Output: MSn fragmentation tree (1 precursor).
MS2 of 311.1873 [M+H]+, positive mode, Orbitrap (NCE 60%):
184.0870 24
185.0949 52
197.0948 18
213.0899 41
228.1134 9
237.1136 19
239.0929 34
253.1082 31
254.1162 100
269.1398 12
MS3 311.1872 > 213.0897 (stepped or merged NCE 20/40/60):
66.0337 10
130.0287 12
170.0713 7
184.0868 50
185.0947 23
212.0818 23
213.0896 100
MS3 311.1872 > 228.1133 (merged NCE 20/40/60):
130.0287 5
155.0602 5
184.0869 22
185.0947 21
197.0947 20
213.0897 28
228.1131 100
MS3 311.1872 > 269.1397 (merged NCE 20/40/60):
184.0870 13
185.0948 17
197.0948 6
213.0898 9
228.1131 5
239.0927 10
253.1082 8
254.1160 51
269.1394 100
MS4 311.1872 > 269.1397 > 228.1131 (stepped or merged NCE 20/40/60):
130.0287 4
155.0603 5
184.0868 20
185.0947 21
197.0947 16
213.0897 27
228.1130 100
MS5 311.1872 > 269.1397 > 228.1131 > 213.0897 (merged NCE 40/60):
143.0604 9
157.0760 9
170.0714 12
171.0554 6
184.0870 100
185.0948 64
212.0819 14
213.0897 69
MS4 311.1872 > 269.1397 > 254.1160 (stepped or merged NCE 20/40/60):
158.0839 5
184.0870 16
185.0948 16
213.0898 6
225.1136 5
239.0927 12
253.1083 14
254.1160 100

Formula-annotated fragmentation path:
C18H23N4O+ -(C3H6)-> C15H17N4O+ -(C2H3N)-> C13H14N3O+ -(CH3)-> C12H11N3O+
C18H23N4O+ -(C3H6)-> C15H17N4O+ -(CH3)-> C14H14N4O+
FORMULA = C18H22N4O
SMILES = COc1ccccc1-c1c(C)nn2c(NC(C)C)cc(C)nc12
